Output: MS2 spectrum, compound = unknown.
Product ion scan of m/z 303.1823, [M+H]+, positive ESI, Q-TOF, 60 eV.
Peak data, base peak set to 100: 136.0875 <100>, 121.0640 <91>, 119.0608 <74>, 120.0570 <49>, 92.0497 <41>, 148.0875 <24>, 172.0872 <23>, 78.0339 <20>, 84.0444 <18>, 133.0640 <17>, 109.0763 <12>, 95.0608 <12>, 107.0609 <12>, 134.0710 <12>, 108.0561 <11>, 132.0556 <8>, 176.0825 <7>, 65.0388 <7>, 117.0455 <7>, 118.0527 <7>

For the [M+H]+ case the neutral comes to 303.1823 - 1.0073 = 302.1750 Da.
10 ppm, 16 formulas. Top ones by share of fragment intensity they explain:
C9H22N10S +0.2 ppm, 92%
C16H22N4O2 +2.5 ppm, 100%
C9H19FN10O +7.6 ppm, 96%
C11H20F2N8 -9.5 ppm, 92%
Selected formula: C16H22N4O2 (error +2.5 ppm, RDBE 8).
Working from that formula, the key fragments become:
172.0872 C10H10N3+, loss of C6H13NO2
148.0875 C8H10N3+, loss of C8H13NO2
136.0875 C7H10N3+, loss of C9H13NO2
121.0640 C8H9O+, loss of C8H14N4O
120.0570 C6H6N3+, loss of C10H17NO2
119.0608 C7H7N2+, loss of C9H16N2O2
92.0497 C6H6N+, loss of C10H17N3O2
Here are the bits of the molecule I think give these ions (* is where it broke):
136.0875 *Nc1nccnc1C1CC1
119.0608 *c1nccnc1C1CC1
Output: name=1-tert-butyl-N-(3-cyclopropylpyrazin-2-yl)-5-oxopyrrolidine-3-carboxamide; formula=C16H22N4O2; smiles=CC(C)(C)N1CC(C(=O)Nc2nccnc2C2CC2)CC1=O
